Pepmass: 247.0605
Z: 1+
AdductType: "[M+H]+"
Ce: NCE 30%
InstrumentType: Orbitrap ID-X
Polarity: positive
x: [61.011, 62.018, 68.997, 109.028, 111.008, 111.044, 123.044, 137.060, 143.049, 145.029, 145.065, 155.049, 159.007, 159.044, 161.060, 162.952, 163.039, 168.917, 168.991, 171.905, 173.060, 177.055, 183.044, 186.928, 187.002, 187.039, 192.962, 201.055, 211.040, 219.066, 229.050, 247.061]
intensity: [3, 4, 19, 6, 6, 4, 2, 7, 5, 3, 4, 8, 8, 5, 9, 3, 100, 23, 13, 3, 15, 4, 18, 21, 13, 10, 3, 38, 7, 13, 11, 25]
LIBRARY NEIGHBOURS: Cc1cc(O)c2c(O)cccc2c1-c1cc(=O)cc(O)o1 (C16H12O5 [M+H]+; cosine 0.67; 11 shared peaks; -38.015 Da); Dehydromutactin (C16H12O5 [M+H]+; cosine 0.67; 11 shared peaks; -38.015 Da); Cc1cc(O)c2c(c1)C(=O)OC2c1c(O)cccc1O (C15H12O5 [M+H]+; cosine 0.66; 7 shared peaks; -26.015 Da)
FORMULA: C13H10O5
PRECURSOR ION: C13H11O5+
FRAGMENTS: 219.066 C12H11O4+; 201.055 C12H9O3+; 183.044 C12H7O2+
CLASS: Benzenoids > Phenols > Benzenediols
NP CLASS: Shikimates and Phenylpropanoids; Styrylpyrones
SMILES: O=c1cc(O)cc(C=Cc2ccc(O)c(O)c2)o1
NAME: hispidin
